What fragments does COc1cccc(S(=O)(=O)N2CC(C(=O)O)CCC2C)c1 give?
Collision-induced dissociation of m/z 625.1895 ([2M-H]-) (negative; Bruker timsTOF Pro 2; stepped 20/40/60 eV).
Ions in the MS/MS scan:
171.012 0.05 [C7H7O3S-], 186.024 0.02 [C7H8NO3S-], 212.040 0.10 [C9H10NO3S-], 268.102 0.90 [C13H18NO3S-]
312.092 1.00 [C14H18NO5S-]
Ion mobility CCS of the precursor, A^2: 234.8
